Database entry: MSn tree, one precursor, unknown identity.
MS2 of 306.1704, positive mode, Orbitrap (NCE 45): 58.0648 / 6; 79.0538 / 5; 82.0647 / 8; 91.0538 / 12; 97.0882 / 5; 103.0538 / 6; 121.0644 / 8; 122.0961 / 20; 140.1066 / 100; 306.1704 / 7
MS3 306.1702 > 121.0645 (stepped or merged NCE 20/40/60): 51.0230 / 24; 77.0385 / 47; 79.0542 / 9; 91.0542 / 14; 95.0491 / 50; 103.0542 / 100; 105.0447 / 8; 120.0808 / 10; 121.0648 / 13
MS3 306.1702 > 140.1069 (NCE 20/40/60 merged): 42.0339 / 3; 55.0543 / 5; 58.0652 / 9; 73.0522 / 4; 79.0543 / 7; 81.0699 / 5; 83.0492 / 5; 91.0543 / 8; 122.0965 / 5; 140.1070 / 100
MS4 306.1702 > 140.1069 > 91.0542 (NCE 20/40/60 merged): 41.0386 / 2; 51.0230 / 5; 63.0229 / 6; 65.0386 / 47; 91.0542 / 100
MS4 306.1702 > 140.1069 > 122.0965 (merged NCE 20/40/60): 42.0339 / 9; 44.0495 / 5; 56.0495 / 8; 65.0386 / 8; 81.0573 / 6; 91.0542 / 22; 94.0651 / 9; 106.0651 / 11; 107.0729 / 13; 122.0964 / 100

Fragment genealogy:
C17H24NO4+ -(C9H15NO3)-> C8H9O+
C17H24NO4+ -(C9H10O3)-> C8H14NO+ -(CH7NO)-> C7H7+
C17H24NO4+ -(C9H10O3)-> C8H14NO+ -(H2O)-> C8H12N+
So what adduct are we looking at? [M+H]+
What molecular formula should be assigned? C17H23NO4
Superclass/class: Alkaloids and derivatives > Tropane alkaloids
Identify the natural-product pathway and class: Alkaloids; Ornithine alkaloids
Which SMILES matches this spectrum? CN1C2CC(OC(=O)C(CO)c3ccccc3)CC1C(O)C2
Compound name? anisodamine
